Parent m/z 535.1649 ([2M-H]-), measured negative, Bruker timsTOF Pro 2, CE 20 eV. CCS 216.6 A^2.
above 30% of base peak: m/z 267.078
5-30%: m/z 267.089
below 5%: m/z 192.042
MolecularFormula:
C12H13FN2O4
What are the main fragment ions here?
267.078 C12H12FN2O4-
